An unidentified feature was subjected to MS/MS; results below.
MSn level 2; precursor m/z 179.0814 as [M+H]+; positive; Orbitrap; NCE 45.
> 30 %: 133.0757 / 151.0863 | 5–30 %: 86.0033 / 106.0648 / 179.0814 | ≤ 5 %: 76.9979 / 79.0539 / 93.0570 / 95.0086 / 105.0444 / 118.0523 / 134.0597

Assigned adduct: [M+H]+. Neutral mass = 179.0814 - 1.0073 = 178.0741 Da.
The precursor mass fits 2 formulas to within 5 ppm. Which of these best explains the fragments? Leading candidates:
C9H10N2O2 -0.6 ppm, 94%
C4H11ClN6 +4.2 ppm, 0%
m/z 151.0863 fits C9H10N2O2 (as C8H11N2O+) and rules out C4H11ClN6.
Fragment-based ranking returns C9H10N2O2; error = -0.6 ppm, RDBE = 6.
How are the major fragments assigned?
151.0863 C8H11N2O+, loss of carbon monoxide (CO)
133.0757 C8H9N2+, loss of formic acid (or H2O + CO) (CH2O2)
106.0648 C7H8N+, loss of C2H3NO2
105.0444 C6H5N2+, loss of C3H6O2 (methyl acetate or propionic acid)
Verdict: O=C(O)c1ccc2c(n1)CCCN2 (formula C9H10N2O2).
